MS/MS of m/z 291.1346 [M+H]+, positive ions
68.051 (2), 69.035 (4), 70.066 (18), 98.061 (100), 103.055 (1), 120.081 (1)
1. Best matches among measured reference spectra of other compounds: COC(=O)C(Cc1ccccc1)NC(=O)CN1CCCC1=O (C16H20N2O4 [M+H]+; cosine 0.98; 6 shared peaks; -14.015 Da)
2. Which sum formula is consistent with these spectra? C15H18N2O4
3. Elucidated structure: O=C(CN1CCCC1=O)NC(Cc1ccccc1)C(=O)O
4. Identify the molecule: (2R)-2-[2-(2-oxopyrrolidin-1-yl)acetamido]-3-phenylpropanoic acid
5. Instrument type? Bruker timsTOF Pro 2
6. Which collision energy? 60 eV
7. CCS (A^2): 166.1
